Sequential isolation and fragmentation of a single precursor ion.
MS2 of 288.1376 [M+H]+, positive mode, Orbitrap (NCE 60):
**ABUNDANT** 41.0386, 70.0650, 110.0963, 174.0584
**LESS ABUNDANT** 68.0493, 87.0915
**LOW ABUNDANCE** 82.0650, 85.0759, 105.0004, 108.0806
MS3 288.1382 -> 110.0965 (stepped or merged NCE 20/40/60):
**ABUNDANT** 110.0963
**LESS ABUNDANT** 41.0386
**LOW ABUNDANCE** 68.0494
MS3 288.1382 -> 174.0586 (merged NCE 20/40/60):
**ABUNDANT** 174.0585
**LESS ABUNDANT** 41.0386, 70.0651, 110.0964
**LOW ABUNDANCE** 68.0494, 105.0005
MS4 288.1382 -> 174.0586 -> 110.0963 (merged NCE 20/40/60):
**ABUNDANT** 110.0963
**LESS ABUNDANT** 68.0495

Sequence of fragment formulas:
C12H22N3O3S+ -(C5H10N2O3S)-> C7H12N+
C12H22N3O3S+ -(C5H10N2O)-> C7H12NO2S+ -(O2S)-> C7H12N+
What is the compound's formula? C12H21N3O3S
Structural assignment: C1(C(=O)N2CCNCC2)CCCN1S(=O)(=O)C1CC1
